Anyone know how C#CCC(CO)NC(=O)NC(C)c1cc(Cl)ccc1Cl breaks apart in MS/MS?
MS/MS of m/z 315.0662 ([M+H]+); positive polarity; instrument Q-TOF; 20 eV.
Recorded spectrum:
82.0660 (138, C5H8N+), 100.0765 (999, C5H10NO+), 143.0823 (76, C6H11N2O2+), 172.9929 (81, C8H7Cl2+), 315.0671 (96, C14H17Cl2N2O2+)
